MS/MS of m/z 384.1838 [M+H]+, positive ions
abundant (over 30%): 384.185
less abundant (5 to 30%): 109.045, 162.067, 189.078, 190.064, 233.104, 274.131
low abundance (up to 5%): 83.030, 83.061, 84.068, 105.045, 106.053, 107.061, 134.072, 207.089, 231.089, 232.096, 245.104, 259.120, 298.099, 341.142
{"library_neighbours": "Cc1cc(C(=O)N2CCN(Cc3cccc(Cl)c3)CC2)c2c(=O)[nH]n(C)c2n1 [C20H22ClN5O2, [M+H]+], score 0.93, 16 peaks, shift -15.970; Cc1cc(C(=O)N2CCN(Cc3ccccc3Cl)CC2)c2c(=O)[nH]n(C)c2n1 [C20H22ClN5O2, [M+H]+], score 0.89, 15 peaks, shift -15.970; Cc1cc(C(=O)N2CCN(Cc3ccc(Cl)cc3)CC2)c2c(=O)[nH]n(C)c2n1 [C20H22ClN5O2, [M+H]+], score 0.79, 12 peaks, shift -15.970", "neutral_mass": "383.1758", "formula": "C20H22FN5O2", "fragments": "274.131 C13H16N5O2+, 233.104 C11H13N4O2+, 109.045 C7H6F+, 107.061 C6H7N2+, 84.068 C4H8N2+", "diagnostic_ions": "109.045 = fluorobenzyl", "smiles": "Cc1cc(C(=O)N2CCN(Cc3cccc(F)c3)CC2)c2c(=O)[nH]n(C)c2n1", "instrument": "Bruker timsTOF Pro 2", "collision_energy": "stepped 20/40/60 eV", "ccs": "189.9"}
